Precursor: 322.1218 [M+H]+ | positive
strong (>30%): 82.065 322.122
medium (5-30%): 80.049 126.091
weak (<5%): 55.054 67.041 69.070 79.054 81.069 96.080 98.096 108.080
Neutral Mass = 321.1147
Formula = C15H19N3O3S
Fragments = 96.080 C6H10N+; 82.065 C5H8N+; 67.041 C4H5N+
Rdbe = 8
Smiles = CS(=O)(=O)c1ccc(-c2noc(CCC3CCNC3)n2)cc1
Instrument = Orbitrap ID-X
Collision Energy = merged NCE 20/45/60
